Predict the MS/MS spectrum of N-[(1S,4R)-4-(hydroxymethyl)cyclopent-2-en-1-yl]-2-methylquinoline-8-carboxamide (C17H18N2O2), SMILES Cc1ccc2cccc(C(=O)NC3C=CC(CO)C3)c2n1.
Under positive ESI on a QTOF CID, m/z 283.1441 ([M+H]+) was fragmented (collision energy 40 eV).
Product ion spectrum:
#mass	Abundance	Annotation
77.0395	6	C6H5+
79.0551	9	C6H7+
115.0546	8
142.0656	20	C10H8N+
170.0607	100	C11H8NO+
Ion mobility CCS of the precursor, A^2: 167.6
